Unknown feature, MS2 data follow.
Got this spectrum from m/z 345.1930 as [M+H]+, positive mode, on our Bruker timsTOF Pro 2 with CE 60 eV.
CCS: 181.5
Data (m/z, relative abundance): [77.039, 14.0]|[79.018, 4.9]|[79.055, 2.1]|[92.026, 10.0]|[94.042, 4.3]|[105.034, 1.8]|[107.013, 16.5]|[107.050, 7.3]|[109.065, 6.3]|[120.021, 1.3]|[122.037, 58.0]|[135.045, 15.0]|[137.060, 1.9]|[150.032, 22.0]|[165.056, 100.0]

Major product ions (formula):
165.056 C9H9O3+; 135.045 C8H7O2+; 77.039 C6H5+
If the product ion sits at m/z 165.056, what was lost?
C9H16N4
Do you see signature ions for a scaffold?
135.045 = methylenedioxybenzyl or methoxybenzoyl, 77.039 = phenyl
What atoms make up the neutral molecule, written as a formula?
C18H24N4O3
Annotated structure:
C1CC(c2nncn2CC)CCN1C(=O)c1ccc(OC)cc1OC
